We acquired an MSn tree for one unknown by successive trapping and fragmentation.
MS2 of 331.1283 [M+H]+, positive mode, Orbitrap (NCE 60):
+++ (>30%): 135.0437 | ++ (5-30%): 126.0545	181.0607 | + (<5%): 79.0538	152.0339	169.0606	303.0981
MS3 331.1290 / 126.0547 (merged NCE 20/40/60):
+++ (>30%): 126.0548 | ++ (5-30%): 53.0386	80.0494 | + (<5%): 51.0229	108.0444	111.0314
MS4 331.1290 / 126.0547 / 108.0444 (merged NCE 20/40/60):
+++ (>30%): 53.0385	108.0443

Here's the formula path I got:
C17H19N2O5+, minus C11H11NO3 gives C6H8NO2+, minus H2O gives C6H6NO+
Formula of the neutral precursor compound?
C17H18N2O5
Putative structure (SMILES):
CCOc1cn(C)c(C(=O)NCc2ccc3c(c2)OCO3)cc1=O
